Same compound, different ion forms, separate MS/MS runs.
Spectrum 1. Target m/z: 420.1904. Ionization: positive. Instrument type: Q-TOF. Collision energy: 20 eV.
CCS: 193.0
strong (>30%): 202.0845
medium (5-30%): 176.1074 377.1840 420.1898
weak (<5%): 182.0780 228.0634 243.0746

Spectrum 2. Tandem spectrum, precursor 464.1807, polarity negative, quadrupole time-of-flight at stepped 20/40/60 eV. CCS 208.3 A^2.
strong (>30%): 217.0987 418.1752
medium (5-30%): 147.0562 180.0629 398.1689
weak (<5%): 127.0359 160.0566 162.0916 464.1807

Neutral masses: 419.1831 from 420.1904 as [M+H]+, 419.1825 from 464.1807 as [M+HCOO]-.
- Neutral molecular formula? C22H24F3N3O2
- Give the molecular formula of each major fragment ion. from the [M+HCOO]- precursor, 418.1752 C22H23F3N3O2-; 398.1689 C22H22F2N3O2-; 217.0987 C12H13N2O2-; 180.0629 C10H8F2N-; 147.0562 C8H7N2O-
- Candidate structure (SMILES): CC(C)C(=O)Nc1cccc(CNC(=O)N2CCc3cccc(C(F)(F)F)c3C2)c1
- Title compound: N-{[3-(2-methylpropanamido)phenyl]methyl}-8-(trifluoromethyl)-1,2,3,4-tetrahydroisoquinoline-2-carboxamide
